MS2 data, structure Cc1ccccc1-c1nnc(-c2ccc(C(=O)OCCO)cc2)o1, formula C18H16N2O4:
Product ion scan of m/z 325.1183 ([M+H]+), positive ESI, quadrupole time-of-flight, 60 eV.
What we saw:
  65.039 | 9%
  75.023 | 2% [C6H3+]
  91.055 | 100% [C7H7+]
  93.034 | 2% [C6H5O+]
  103.019 | 3% [C7H3O+]
  118.067 | 3%
  119.050 | 22% [C8H7O+]
  121.029 | 13% [C7H5O2+]
  148.040 | 2%
  149.026 | 17%
CCS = 184.6
